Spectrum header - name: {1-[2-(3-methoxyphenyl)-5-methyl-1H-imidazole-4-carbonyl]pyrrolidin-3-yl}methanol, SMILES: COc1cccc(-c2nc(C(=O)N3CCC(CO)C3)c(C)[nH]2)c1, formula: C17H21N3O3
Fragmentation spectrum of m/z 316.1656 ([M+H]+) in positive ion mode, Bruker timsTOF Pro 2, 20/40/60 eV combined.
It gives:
77.039  3% | 84.081  3% | 102.092  18% | 117.058  4% | 119.050  4% | 133.065  4% | 134.061  9% | 144.069  6% | 146.061  6% | 160.077  26% | 172.064  7% | 174.056  8% | 187.087  3% | 200.059  10% | 215.082  100% | 233.093  3% | 316.166  48%
Collision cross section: 178.6
